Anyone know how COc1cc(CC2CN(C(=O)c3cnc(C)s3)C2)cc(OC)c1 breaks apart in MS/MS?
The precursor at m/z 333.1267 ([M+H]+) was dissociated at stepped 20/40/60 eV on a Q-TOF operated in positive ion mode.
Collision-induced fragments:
dominant (30-100%): [333.127 [C17H21N2O3S+], 126.001 [C5H4NOS+], 98.006 [C4H4NS+]]
intermediate (5-30%): [191.107 [C12H15O2+], 189.092 [C12H13O2+], 177.091 [C11H13O2+], 176.084 [C11H12O2+], 161.060 [C10H9O2+], 160.088 [C11H12O+], 159.081 [C11H11O+], 155.028 [C6H7N2OS+], 100.022 [C4H6NS+]]
CCS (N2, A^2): 172.3
